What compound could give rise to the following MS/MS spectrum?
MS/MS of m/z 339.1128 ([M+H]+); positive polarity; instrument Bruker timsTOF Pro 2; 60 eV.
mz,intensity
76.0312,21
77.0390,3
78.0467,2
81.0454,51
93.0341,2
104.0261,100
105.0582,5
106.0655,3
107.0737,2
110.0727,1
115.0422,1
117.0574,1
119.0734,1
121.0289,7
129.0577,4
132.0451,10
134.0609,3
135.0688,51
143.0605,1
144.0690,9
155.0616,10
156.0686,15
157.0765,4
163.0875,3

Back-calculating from [M+H]+, 339.1128 - 1.0073 yields a neutral mass of 338.1055 Da.
83 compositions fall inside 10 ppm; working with C14H18N4O4S (+1.9 ppm; RDBE 8).
How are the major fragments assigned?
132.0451 C8H6NO+, loss of C6H13N3O3S
129.0577 C9H7N+, loss of C5H12N3O4S
105.0582 C7H7N+, loss of C7H12N3O4S
81.0454 C4H5N2+, loss of C10H14N2O4S
77.0390 C6H5+, loss of C8H14N4O4S; phenyl
76.0312 C6H4+, loss of C8H15N4O4S
For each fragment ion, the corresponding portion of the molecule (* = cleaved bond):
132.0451 *c1ccc(C(=O)N(*)C)cc1
81.0454 *Cc1ncc[nH]1
77.0390 *c1ccc(*)cc1
76.0312 *c1ccc(*)cc1
Structure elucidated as CON(C)S(=O)(=O)c1ccc(C(=O)N(C)Cc2ncc[nH]2)cc1; its formula is C14H18N4O4S.
